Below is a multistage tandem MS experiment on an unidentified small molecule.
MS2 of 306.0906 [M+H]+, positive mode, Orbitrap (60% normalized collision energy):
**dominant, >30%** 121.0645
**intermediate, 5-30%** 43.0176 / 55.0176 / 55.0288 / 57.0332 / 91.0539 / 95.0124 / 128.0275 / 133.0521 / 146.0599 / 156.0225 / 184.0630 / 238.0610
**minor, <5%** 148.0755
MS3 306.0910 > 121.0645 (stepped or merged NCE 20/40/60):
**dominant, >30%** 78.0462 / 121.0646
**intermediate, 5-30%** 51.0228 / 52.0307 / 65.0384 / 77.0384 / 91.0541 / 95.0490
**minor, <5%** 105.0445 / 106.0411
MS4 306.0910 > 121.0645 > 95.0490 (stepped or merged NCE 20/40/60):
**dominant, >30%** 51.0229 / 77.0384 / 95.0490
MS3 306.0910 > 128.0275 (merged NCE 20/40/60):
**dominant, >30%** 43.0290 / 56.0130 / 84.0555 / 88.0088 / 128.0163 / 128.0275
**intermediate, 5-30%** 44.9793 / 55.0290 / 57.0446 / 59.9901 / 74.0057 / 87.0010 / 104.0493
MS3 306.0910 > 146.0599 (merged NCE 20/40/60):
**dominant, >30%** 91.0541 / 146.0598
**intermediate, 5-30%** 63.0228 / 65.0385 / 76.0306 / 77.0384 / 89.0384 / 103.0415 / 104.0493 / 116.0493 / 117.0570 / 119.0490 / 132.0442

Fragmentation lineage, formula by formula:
C14H16N3O3S+ -(C6H7N3O2S)-> C8H9O+ -(C2H2)-> C6H7O+
C14H16N3O3S+ -(C10H10O3)-> C4H6N3S+
Composition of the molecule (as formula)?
C14H15N3O3S
Can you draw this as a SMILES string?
COc1ccc(Cc2n[nH]c(SCC(C)=O)nc2=O)cc1
